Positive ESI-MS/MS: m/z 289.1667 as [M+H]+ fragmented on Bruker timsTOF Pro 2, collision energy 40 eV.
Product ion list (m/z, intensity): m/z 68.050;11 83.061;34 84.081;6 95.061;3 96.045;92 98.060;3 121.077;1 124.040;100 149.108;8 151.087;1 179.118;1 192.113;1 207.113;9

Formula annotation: C15H20N4O2. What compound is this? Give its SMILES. Cc1nc(C)c(C(=O)N2CCCCC2c2ccnn2C)o1.
